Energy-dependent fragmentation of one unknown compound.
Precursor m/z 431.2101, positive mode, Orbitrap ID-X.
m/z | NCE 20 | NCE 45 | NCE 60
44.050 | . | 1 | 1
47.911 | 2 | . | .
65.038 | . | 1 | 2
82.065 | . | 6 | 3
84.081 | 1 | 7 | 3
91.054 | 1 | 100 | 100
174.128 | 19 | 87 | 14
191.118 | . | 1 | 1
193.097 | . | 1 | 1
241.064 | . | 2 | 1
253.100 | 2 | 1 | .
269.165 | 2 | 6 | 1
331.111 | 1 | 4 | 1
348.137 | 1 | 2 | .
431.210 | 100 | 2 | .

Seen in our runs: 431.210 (C22H31N4O3S+) tops the low-energy scan, 91.054 (C7H7+) tops the high-energy scan.
Name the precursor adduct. [M+H]+. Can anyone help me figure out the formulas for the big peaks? 174.128 C12H16N+; 91.054 C7H7+. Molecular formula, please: C22H30N4O3S. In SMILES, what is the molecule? CCN1CCCn2cc(S(=O)(=O)NC3CCN(Cc4ccccc4)CC3)cc2C1=O. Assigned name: N-(1-BENZYLPIPERIDIN-4-YL)-2-ETHYL-1-OXO-1H,2H,3H,4H,5H-PYRROLO[1,2-A][1,4]DIAZEPINE-8-SULFONAMIDE.
